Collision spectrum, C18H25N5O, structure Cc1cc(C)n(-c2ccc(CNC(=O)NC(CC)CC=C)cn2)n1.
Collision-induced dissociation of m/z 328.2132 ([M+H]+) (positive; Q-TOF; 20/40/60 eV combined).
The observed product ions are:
**Big peaks (>30%)** 186.0997, 229.1094 [C12H13N4O+], 328.2140 [C18H26N5O+]
**Mid-size peaks (5-30%)** 144.0804, 146.0848, 159.0938, 174.1036 [C10H12N3+], 187.1090
